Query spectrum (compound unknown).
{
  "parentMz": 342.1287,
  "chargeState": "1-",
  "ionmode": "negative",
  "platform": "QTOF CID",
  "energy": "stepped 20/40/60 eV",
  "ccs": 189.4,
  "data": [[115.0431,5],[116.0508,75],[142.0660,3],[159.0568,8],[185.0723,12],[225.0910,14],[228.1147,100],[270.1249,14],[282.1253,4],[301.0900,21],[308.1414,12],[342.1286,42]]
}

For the [M-H]- case the neutral comes to 342.1287 + 1.0073 = 343.1360 Da.
At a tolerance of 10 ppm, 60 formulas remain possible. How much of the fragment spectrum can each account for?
C18H21N3O2S +1.5 ppm, 100%
C15H22FN3O3S -1.8 ppm, 76%
C13H16F3N7O -2.5 ppm, 81%
C15H19F2N3O4 +4.7 ppm, 75%
C11H18FN9OS +6.0 ppm, 80%
Preferred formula C18H21N3O2S -- +1.5 ppm, RDBE 10, strongest fragment support.
Peak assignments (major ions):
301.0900 C15H15N3O2S-, loss of C3H5
270.1249 C15H16N3O2-, loss of C3H4S
228.1147 C13H14N3O-, loss of C5H6OS
185.0723 C11H9N2O-, loss of C7H11NOS
116.0508 C8H6N-, loss of C10H14N2O2S
Matched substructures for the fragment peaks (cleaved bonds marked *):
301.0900 *SCC(=O)N1CCN(C(=O)c2cc3ccccc3[nH]2)CC1
270.1249 *CC(=O)N1CCN(C(=O)c2cc3ccccc3[nH]2)CC1
228.1147 *N1CCN(C(=O)c2cc3ccccc3[nH]2)CC1
116.0508 *c1cc2ccccc2[nH]1
Output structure C=CCSCC(=O)N1CCN(C(=O)c2cc3ccccc3[nH]2)CC1, formula C18H21N3O2S.
Some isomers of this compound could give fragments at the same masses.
